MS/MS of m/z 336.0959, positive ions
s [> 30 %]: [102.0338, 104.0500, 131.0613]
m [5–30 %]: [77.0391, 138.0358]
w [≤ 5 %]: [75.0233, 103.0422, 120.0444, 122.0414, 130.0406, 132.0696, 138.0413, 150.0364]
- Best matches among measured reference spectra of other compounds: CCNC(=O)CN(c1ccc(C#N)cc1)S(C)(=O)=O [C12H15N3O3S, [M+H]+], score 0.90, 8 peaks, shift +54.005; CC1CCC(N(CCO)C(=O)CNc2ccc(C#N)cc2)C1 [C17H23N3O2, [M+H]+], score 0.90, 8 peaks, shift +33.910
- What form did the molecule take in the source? [M+H]+
- Monoisotopic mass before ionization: 335.0882
- Based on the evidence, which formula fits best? C16H12F3N3O2
- Candidate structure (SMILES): c1(F)ccc(NC(=O)CNc2ccc(C#N)cc2)c(OC(F)F)c1
- Which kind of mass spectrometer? Bruker timsTOF Pro 2
- CE: 60 eV
- Collision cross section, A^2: 179.8
